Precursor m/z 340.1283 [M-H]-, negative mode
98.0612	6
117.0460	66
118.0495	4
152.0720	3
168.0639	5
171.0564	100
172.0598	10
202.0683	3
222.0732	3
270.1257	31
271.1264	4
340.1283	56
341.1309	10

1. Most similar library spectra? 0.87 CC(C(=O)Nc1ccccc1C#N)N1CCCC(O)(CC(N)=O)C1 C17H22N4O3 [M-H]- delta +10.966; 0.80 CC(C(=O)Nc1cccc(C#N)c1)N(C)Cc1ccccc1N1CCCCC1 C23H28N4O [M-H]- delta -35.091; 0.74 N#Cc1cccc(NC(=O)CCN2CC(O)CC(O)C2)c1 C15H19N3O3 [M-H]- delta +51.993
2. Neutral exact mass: 341.1351
3. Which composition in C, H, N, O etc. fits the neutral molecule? C16H18F3N3O2
4. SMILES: N#Cc1ccc(NC(=O)CCN2CCCC2C(O)C(F)(F)F)cc1
5. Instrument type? Bruker timsTOF Pro 2
6. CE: 20 eV
7. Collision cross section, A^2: 173.7
